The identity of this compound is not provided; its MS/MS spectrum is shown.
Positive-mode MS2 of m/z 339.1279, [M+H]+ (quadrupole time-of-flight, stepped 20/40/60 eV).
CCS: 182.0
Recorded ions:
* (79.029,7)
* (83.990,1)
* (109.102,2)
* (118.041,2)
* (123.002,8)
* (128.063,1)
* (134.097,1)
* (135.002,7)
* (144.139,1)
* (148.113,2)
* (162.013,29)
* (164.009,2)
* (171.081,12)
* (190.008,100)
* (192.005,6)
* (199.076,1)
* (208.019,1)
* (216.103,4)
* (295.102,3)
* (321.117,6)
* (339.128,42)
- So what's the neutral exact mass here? 338.1201
- Proposed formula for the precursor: C18H19N4OS+
- Interpreted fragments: 190.008 C8H4N3OS+, 162.013 C7H4N3S+, 135.002 C6H3N2S+, 123.002 C5H3N2S+, 79.029 C4H3N2+
- Which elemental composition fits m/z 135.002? C6H3N2S+
- Neutral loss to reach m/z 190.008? C10H15N
- Assigned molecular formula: C18H18N4OS
- Determine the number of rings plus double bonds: 12
- Which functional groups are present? amide; benzene ring; thiazole
- Name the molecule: N-(3,5-dimethylphenyl)-N-ethyl-2-(pyrazin-2-yl)-1,3-thiazole-4-carboxamide
- In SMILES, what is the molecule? CCN(C(=O)c1csc(-c2cnccn2)n1)c1cc(C)cc(C)c1
